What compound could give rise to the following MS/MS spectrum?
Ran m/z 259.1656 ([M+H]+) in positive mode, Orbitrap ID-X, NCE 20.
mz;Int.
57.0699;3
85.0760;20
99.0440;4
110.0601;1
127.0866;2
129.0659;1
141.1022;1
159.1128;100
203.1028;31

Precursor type [M+H]+; M(neutral) = 259.1656 - 1.0073 = 258.1583 Da.
3 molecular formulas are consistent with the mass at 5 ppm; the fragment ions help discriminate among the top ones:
C12H22N2O4 +1.4 ppm, 100%
C13H18N6 -3.8 ppm, 15%
C15H21F3 -4.7 ppm, 2%
No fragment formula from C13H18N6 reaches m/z 159.1128, yet C12H22N2O4 explains it as C7H15N2O2+.
Fragment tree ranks C12H22N2O4 first (+1.4 ppm, RDBE 3).
Main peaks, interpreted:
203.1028 C8H15N2O4+, loss of butene (C4H8)
159.1128 C7H15N2O2+, loss of a Boc group, as isobutene + CO2 (C5H8O2)
99.0440 C5H7O2+, loss of C7H16N2O2
85.0760 C4H9N2+, loss of C8H14O4
57.0699 C4H9+, loss of C8H14N2O4; butyl cation
In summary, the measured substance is COC(=O)CC1CNCCN1C(=O)OC(C)(C)C, of composition C12H22N2O4.
